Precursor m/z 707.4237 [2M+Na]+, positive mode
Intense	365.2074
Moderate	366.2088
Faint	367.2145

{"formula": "C18H26N6O", "instrument": "Bruker timsTOF Pro 2", "collision_energy": "40 eV", "ccs": "260.1"}
